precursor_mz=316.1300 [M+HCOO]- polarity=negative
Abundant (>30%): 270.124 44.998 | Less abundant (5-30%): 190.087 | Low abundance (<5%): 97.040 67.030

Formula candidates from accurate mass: C15H17N3O2 (-1.0 ppm), C7H19ClFN7O (-2.1 ppm), C10H17F4N3O (+3.8 ppm), C10H20F3N3S (-4.4 ppm); 10 CHNOPSFCl formulas within 5 ppm
Neutral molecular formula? C15H17N3O2
Neutral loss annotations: CH2O2 (formic acid from the adduct) to 270.124
Inferred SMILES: CC1(C)COc2ccc(C(=O)NCc3ccn[nH]3)cc21
Instrument: Orbitrap ID-X
Collision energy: NCE 20%
